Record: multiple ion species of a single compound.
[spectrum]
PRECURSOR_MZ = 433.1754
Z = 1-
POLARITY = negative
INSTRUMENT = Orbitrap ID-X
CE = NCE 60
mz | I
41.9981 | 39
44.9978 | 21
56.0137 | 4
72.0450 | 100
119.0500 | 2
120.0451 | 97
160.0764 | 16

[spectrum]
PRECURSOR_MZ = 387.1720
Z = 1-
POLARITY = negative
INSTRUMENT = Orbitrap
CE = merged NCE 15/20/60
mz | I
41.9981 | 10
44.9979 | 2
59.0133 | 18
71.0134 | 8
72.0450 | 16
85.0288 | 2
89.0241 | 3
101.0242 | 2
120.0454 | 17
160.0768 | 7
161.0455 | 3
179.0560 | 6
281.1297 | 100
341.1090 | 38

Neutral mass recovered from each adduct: 388.1772 from 433.1754 as [M+HCOO]-, 388.1793 from 387.1720 as [M-H]-.
Empirical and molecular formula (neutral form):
C24H24N2O3
Which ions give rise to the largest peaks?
from the [M+HCOO]- precursor, 160.0764 C10H10NO-; 120.0451 C7H6NO-; 72.0450 C3H6NO-; 56.0137 C2H2NO-; 41.9981 CNO-
Proposed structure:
CN(Cc1ccc(O)cc1)C(=O)CC(NC(=O)c1ccccc1)c1ccccc1
Which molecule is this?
N-[(4-hydroxyphenyl)methyl]-N-methyl-3-phenyl-3-(phenylformamido)propanamide
